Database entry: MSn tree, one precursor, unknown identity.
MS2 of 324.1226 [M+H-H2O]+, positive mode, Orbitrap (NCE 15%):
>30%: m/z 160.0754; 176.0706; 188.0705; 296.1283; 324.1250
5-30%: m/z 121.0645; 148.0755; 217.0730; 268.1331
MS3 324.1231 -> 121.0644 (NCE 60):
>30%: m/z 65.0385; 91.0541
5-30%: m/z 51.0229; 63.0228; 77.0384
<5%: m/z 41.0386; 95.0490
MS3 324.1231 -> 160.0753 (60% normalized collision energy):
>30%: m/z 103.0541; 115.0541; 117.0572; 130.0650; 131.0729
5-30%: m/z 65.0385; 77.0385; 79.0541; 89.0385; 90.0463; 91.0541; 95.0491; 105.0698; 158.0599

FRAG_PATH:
C19H18NO4+ -(C11H9NO3)-> C8H9O+
C19H18NO4+ -(C9H8O3)-> C10H10NO+
1. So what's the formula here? C19H19NO5
2. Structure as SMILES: Cc1ccccc1OCC(=O)NCC(O)(c1ccoc1)c1ccco1
